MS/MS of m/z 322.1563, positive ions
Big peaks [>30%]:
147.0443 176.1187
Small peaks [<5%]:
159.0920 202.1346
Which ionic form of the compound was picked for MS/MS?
[M+H]+
What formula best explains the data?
C19H19N3O2
Formula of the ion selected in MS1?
C19H20N3O2+
Q: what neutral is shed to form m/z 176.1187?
C9H6O2
Report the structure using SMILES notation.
O=C(C=CN1CC2CC1CN2c1ccccn1)c1ccccc1O
Which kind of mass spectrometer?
Orbitrap ID-X
Energy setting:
NCE 20%
